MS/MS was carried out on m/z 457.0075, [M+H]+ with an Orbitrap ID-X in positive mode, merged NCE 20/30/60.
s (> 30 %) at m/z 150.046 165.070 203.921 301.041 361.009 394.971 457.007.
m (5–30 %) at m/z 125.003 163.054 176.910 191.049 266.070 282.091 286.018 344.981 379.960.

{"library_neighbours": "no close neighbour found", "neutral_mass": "456.0000", "formula": "C17H15BrClFN4O3", "fragments": "394.971 C15H10BrClFN4O+, 361.009 C15H11BrFN4O+, 203.921 C6H4BrClN+", "class": "Organoheterocyclic compounds > Benzimidazoles", "groups": "amide, alcohol, aniline nitrogen, benzene ring, imidazole, aryl fluoride, aryl chloride", "smiles": "Cn1cnc2c(F)c(Nc3ccc(Br)cc3Cl)c(C(=O)NOCCO)cc21", "name": "Selumetinib"}
